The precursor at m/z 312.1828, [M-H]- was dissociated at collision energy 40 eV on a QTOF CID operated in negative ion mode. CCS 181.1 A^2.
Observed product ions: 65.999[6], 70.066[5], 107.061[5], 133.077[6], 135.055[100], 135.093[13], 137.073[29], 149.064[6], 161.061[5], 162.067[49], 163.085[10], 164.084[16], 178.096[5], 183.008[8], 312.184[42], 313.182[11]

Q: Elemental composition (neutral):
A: C17H23N5O
Q: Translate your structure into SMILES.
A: c1cccc(N2CCCN(C(C)c3nc(C)cc(O)n3)CC2)n1
